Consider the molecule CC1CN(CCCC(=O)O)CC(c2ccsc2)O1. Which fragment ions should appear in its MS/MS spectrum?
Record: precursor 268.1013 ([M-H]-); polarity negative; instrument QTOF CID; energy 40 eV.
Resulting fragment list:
268.1049=11 157.1064=5 139.0588=3 136.0225=7 125.0047=15 123.0295=4 123.0135=12 122.0362=3 111.0268=17 110.0183=3 109.0109=9 82.9964=100
